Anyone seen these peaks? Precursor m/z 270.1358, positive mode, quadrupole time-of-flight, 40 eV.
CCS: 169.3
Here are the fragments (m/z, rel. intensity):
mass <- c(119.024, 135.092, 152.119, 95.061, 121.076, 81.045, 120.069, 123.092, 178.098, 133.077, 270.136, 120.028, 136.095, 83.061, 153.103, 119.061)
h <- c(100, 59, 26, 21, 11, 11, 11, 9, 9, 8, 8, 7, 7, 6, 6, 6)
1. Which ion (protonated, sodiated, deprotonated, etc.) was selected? [M+H]+
2. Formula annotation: C14H15N5O
3. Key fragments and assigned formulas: 152.119 C8H14N3+, 135.092 C8H11N2+, 121.076 C7H9N2+, 119.024 C6H3N2O+, 95.061 C5H7N2+
4. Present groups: amide; nitrile; imidazole
5. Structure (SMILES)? O=C(NCC1CCc2nccn2C1)c1c[nH]c(C#N)c1
6. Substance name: 5-cyano-N-({5H,6H,7H,8H-imidazo[1,2-a]pyridin-6-yl}methyl)-1H-pyrrole-3-carboxamide
